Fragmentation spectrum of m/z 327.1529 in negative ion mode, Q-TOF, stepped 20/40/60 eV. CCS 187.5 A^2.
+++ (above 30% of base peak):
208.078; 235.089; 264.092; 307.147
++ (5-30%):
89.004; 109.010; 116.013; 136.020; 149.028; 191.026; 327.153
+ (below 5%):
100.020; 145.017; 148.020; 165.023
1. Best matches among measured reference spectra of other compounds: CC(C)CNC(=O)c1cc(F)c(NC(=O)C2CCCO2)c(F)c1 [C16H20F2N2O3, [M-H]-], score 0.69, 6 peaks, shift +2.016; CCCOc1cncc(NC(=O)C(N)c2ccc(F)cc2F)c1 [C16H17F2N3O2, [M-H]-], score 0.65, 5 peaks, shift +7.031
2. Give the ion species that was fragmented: [M-H]-
3. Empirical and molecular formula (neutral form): C16H22F2N2O3
4. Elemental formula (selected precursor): C16H21F2N2O3-
5. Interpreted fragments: 307.147 C16H20FN2O3-; 264.092 C13H13FN2O3-; 208.078 C11H11FNO2-; 191.026 C9H4FN2O2-; 165.023 C8H4FNO2-; 149.028 C8H4FNO-; 136.020 C7H3FNO-
6. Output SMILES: CC(C)CNC(=O)c1cc(F)c(NC(=O)COC(C)C)c(F)c1
7. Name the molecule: 3,5-difluoro-N-(2-methylpropyl)-4-[2-(propan-2-yloxy)acetamido]benzamide
